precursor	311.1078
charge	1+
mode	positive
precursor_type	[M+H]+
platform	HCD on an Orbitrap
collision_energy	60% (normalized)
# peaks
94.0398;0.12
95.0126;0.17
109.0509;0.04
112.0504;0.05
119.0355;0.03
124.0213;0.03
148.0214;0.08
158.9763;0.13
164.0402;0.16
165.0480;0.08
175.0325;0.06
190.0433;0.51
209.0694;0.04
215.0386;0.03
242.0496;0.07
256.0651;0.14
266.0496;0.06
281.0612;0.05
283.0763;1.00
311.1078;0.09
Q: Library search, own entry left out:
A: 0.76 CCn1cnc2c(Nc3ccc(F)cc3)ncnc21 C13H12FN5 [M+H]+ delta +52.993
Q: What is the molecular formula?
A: C15H14N6S
Q: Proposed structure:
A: CCn1cnc2c(Nc3ccc4sc(C)nc4c3)ncnc21
